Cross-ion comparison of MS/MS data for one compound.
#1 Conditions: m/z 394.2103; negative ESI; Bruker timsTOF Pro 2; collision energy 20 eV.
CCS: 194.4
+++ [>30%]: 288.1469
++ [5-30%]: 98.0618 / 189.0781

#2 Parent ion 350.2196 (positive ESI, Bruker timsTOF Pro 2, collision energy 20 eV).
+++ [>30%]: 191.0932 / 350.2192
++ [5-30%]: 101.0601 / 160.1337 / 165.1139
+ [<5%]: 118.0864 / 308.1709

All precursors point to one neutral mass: 349.2121 from 394.2103 as [M+HCOO]-; 349.2123 from 350.2196 as [M+H]+.
Question: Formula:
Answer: C17H27N5O3
Question: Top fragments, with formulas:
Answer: from the [M+HCOO]- precursor, 288.1469 C14H18N5O2-; 189.0781 C9H9N4O-; 98.0618 C5H8NO-
Question: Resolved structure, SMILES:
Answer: CC1=C(C(=O)NC(C)CCC(=O)OC(C)C)C(C)n2ncnc2N1C
